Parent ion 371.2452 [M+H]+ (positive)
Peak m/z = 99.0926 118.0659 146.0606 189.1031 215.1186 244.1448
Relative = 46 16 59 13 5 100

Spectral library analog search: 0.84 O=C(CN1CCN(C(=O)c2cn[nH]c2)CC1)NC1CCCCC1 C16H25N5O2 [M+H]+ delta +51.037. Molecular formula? C21H30N4O2. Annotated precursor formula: C21H31N4O2+. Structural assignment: CC1CCCCN1C(=O)CN1CCN(C(=O)C2CC2c2cccnc2)CC1. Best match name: rac-1-(2-methylpiperidin-1-yl)-2-{4-[(1R,2R)-2-(pyridin-3-yl)cyclopropanecarbonyl]piperazin-1-yl}ethan-1-one. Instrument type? Bruker timsTOF Pro 2. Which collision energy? 40 eV. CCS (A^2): 203.0.
